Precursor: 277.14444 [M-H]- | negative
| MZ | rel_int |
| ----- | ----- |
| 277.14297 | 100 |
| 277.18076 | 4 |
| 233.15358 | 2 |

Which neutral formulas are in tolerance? C16H22O4 (-0.3 ppm), C14H24F2OS (+0.4 ppm), C9H22N6O2S (-2.8 ppm), C10H23N4O3P (+3.4 ppm), C9H19F5N4 (-4.6 ppm); 9 CHNOPSFCl formulas within 5 ppm
Provide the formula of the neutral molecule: C16H22O4
Which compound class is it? Macrolides and analogues
Q: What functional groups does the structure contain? lactone, phenol, benzene ring, long alkyl chain
Molecule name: de-O-methyllasiodiplodin
Please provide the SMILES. c12c(O)cc(O)cc1CCCCCCCC(C)OC2=O
Taxonomic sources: Arnebia euchroma, Durio zibethinus
Instrument: Orbitrap ID-X
Collision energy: NCE 20
